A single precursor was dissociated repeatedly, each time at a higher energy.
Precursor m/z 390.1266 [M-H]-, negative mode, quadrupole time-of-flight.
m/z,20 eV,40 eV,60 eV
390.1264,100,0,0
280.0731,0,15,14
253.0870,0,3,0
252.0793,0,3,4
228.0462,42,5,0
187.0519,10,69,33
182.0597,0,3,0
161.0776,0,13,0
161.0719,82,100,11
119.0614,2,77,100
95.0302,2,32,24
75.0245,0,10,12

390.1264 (C22H17FN3O3-) dominates at low energy and 119.0614 (C7H7N2-) at high energy.
fragments: 280.0731 C15H10N3O3-; 228.0462 C13H7FNO2-; 161.0719 C9H9N2O-; 119.0614 C7H7N2-; 95.0302 C6H4F-; 75.0245 C6H3-
formula: C22H18FN3O3
smiles: c1(F)ccccc1COc1ncccc1C(=O)Nc1ccc2c(c1)NC(=O)CC2
